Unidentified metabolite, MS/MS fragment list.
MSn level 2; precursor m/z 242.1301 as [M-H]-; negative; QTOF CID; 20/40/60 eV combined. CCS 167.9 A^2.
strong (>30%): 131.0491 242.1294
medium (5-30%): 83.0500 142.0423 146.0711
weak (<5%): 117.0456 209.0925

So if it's [M-H]-, the molecule itself is 242.1301 + 1.0073 = 243.1374 Da.
Considering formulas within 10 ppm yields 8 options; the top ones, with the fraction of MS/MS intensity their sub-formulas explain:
C14H17N3O +0.9 ppm, 98%
C12H22NO2P -5.9 ppm, 11%
C9H17F4N3 +6.2 ppm, 74%
C7H14FN9 +7.2 ppm, 98%
C14H17N3O and C7H14FN9 tie on the fragments. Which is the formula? C14H17N3O (+0.9 ppm, RDBE 8).
With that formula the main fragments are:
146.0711 C8H8N3-, loss of C6H8O
142.0423 C8H4N3-, loss of C6H12O
83.0500 C5H7O-, loss of C9H9N3
The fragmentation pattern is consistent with OC1(C2CC2)CCN(c2nc3ccccc3[nH]2)C1, formula C14H17N3O.
